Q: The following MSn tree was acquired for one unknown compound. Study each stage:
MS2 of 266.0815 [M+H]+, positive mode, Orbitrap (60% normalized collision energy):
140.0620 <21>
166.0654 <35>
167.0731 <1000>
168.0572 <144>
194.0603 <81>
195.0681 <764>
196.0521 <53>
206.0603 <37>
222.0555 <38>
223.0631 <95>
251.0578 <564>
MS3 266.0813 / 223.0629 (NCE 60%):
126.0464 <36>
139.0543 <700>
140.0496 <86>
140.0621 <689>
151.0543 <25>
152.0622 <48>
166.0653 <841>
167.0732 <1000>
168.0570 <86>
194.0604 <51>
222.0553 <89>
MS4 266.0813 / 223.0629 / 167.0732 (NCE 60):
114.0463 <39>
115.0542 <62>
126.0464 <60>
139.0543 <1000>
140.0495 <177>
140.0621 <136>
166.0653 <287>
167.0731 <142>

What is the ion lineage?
C16H12NO3+, minus C2H3O gives C14H9NO2+, minus C2O2 gives C12H9N+
FORMULA	C16H11NO3
NP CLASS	Alkaloids; Tyrosine alkaloids
NAME	Piperolactam A
SMILES	O(C)c1cc2c3c(cc4ccccc4c3c1O)NC2=O
REPORTED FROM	Piper longum, Houttuynia cordata, among others
